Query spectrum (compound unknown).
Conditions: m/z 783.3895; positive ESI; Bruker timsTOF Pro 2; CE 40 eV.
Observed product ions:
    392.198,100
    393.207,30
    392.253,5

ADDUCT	[2M+H]+
NEUTRAL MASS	391.1896
PRECURSOR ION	C46H51N6O6+
FORMULA	C23H25N3O3
RDBE	13
SMILES	CCOC1CCN(C(=O)c2ccc(-n3c(C)nc4ccccc4c3=O)cc2)CC1
NAME	3-[4-(4-ethoxypiperidine-1-carbonyl)phenyl]-2-methyl-3,4-dihydroquinazolin-4-one
